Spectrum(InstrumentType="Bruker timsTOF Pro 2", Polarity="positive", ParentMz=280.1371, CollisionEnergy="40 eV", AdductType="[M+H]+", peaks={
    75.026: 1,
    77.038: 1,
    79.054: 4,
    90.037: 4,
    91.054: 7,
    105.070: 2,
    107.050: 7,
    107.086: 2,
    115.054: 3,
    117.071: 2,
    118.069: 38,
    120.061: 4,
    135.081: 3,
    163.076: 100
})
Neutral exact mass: 279.1293. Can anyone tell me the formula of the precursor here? C15H22NO2S+. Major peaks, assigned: 163.076 C10H11O2+, 135.081 C9H11O+, 118.069 C5H12NS+, 115.054 C9H7+, 91.054 C7H7+, 90.037 C3H8NS+, 79.054 C6H7+. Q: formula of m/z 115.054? C9H7+. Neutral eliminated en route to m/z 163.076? C5H11NS. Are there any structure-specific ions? 91.054 = benzyl/tropylium. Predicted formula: C15H21NO2S. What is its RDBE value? 6. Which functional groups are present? amide; phenol; thioether; benzene ring. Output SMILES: Oc1ccc(C(C)C)cc1C(=O)N1CCCSCC1.
